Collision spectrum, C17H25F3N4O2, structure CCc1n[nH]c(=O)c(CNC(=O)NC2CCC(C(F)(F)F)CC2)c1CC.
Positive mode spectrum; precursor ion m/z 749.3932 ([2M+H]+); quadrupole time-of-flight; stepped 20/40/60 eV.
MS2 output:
{165.102, 30}, {168.100, 10}, {182.129, 100}, {183.126, 2}
